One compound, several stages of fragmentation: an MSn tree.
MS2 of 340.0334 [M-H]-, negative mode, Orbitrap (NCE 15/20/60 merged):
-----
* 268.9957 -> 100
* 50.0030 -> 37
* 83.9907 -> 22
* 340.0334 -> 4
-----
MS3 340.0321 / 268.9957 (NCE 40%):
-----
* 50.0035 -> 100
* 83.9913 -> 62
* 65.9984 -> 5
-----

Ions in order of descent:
C14H12ClFN3O2S-, minus C3H5NO gives C11H7ClFN2OS-
Empirical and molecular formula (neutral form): C14H13ClFN3O2S. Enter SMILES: CCNC(=O)c1nc(C(=O)NCc2ccc(F)c(Cl)c2)cs1.
